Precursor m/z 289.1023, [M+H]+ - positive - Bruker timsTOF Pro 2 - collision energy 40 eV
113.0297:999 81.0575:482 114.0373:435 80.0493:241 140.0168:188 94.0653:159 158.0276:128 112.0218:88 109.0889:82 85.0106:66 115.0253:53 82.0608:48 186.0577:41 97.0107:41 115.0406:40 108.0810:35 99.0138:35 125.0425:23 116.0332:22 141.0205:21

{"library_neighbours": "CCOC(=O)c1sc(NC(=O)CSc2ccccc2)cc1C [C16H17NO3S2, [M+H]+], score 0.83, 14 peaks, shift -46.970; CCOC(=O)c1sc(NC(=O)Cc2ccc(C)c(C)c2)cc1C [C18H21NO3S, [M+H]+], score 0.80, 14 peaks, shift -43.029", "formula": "C12H17FN2O3S", "smiles": "CCOC(=O)c1sc(NC(=O)NCCCF)cc1C"}
